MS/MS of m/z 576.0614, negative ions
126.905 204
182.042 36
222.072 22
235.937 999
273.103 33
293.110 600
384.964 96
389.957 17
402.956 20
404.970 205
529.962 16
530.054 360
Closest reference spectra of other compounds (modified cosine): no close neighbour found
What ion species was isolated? [M+HCOO]-
Empirical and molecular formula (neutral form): C21H21F3IN3O2
Major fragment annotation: 530.054 C21H20F3IN3O2-, 235.937 C6H4FIN-, 126.905 I-
Into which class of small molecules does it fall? Benzene and substituted derivatives / Benzoic acids and derivatives
Name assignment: Cobimetinib
Identify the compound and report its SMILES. O=C(c1ccc(F)c(F)c1Nc1ccc(I)cc1F)N1CC(O)(C2CCCCN2)C1
Which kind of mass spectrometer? Orbitrap ID-X
CE: 20% (normalized)
